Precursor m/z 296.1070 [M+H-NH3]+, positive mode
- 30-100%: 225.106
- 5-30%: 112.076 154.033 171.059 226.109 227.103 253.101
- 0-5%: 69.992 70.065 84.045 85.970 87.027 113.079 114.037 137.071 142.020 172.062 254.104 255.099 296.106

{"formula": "C13H20N4O3S", "smiles": "CCCc1cc(O)nc(SC(C(=O)NC(N)=O)C(C)C)n1", "instrument": "Bruker timsTOF Pro 2", "collision_energy": "stepped 20/40/60 eV", "ccs": "165.2"}
